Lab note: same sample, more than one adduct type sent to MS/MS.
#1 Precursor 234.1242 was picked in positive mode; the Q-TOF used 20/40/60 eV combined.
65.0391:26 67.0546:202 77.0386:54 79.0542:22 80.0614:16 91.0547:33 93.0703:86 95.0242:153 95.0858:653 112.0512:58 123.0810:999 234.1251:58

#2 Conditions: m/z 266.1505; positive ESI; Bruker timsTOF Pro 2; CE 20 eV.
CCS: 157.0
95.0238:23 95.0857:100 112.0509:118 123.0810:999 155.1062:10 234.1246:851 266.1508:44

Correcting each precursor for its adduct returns 265.1431 from 234.1242 as [M+H-CH3OH]+; 265.1432 from 266.1505 as [M+H]+.
Assigned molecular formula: C13H19N3O3. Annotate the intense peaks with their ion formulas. from the [M+H]+ precursor, 234.1246 C12H16N3O2+, 123.0810 C8H11O+, 112.0509 C4H6N3O+, 95.0857 C7H11+. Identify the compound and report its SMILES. c1cc(C(=O)NC2CCCCCC2C(=O)OC)n[nH]1.
